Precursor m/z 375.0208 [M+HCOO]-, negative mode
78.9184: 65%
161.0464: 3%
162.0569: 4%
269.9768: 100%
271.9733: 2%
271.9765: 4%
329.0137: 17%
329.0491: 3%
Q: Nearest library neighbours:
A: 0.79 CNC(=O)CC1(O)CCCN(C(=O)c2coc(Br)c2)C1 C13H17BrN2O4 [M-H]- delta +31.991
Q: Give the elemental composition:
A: C12H15BrN2O4
Q: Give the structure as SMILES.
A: c1(C(=O)N2CCCC(O)(CC(N)=O)C2)cc(Br)co1
Q: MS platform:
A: Bruker timsTOF Pro 2
Q: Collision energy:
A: stepped 20/40/60 eV
Q: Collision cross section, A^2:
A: 172.3
